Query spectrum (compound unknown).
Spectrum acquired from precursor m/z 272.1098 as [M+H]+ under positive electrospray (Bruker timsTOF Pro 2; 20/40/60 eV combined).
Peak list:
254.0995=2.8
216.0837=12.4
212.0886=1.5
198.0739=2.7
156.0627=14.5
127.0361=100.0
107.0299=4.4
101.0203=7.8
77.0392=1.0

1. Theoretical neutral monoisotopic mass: 271.1020
2. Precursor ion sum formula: C13H16F2NO3+
3. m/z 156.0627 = C8H8F2N+
4. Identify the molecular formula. C13H15F2NO3
5. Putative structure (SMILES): CCC(=O)N(CCC(=O)O)Cc1ccc(F)c(F)c1
